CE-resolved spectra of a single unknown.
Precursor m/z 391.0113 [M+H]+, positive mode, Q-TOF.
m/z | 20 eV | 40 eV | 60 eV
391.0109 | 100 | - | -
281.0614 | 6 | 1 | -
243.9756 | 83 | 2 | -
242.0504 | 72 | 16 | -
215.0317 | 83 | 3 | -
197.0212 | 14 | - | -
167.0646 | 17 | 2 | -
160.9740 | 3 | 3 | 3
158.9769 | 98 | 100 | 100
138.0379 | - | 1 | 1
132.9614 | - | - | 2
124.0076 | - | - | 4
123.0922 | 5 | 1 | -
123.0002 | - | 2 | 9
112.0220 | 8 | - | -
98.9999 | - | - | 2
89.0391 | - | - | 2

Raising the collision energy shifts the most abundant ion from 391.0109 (C15H17Cl2N2O2S2+) to 158.9769 (C7H5Cl2+).
- Assign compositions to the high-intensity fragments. 243.9756 C10H8Cl2NS+; 167.0646 C8H11N2S+; 158.9769 C7H5Cl2+
- So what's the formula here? C15H16Cl2N2O2S2
- Inferred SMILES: c1(C2CCCCN2S(=O)(=O)Cc2c(Cl)cccc2Cl)nccs1
